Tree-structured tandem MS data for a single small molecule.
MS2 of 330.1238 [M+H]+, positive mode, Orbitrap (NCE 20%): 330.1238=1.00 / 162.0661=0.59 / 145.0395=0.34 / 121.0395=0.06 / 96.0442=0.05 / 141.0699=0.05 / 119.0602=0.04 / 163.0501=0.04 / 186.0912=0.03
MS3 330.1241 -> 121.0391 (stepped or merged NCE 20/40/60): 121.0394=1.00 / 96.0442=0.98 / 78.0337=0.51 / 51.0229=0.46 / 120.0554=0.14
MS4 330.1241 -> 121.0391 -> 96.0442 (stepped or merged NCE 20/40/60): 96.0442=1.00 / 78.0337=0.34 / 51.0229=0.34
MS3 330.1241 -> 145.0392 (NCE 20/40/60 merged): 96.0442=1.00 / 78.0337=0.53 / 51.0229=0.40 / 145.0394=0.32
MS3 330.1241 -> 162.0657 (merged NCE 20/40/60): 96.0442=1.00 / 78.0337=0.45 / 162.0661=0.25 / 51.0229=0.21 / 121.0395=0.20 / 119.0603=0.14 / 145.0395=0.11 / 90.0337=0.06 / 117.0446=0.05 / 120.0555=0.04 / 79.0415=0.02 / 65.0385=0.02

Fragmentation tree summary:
C20H16N3O2+ -(C12H11NO)-> C8H5N2O+
C20H16N3O2+ -(C12H8O)-> C8H8N3O+
FORMULA: C20H15N3O2
NAME: 2-(NAPHTHALEN-1-YL)-N-[3-(PYRIDIN-2-YL)-1,2-OXAZOL-5-YL]ACETAMIDE
SMILES: O=C(Cc1cccc2ccccc12)Nc1cc(-c2ccccn2)no1
